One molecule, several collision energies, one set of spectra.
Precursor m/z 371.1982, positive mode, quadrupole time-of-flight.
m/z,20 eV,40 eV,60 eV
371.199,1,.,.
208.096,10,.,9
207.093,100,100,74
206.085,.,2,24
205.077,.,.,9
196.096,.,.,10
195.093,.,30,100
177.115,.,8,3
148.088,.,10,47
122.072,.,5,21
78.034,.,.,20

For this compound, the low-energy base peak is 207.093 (C14H11N2+) and the high-energy base peak is 195.093 (C13H11N2+).
Which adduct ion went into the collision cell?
[M+H]+
What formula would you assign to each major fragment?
207.093 C14H11N2+; 206.085 C14H10N2+; 195.093 C13H11N2+; 148.088 C8H10N3+; 122.072 C6H8N3+; 78.034 C5H4N+
State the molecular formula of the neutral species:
C22H22N6
Q: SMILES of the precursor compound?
c1ccc(-c2nc3ccccn3c2CN2CCN(c3ncccn3)CC2)cc1
